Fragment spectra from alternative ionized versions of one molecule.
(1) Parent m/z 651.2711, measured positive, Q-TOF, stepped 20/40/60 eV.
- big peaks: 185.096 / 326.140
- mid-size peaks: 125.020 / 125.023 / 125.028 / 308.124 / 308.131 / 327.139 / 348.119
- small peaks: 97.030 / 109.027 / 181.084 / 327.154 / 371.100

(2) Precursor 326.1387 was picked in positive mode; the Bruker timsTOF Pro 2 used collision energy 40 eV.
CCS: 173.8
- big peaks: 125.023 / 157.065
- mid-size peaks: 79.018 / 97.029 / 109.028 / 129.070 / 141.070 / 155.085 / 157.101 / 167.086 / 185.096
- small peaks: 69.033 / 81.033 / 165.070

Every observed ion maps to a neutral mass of 325.1319 from 651.2711 as [2M+H]+, 325.1314 from 326.1387 as [M+H]+.
{"formula": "C19H19NO4", "fragments": "from the [2M+H]+ precursor, 326.140 C19H20NO4+; 185.096 C13H13O+; 125.023 C6H5O3+; 109.027 C6H5O2+; 97.030 C5H5O2+", "smiles": "O=C(O)c1ccc(CNC(=O)C2CC23CCCc2ccccc23)o1"}
